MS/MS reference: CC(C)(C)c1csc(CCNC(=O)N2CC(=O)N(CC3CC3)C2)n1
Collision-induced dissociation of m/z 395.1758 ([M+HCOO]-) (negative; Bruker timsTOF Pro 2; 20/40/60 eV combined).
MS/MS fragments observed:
strong (>30%): 349.170 [C17H25N4O2S-] 154.069 [C8H12NS-]
medium (5-30%): 139.087 [C7H11N2O-] 97.000 [C4H3NS-]
weak (<5%): 182.093 [C8H12N3O2-]
CCS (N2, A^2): 202.1
